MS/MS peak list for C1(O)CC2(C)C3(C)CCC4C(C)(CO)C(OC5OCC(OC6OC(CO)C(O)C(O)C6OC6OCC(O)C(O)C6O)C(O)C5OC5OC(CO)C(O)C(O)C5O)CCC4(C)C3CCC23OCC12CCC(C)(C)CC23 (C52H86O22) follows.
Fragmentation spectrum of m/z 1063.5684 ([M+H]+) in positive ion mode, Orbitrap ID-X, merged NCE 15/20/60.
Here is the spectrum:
moderate at m/z 85.0281; 105.0696; 233.1903; 259.0812.
intense at m/z 97.0282; 295.1029; 439.3576; 457.3678.
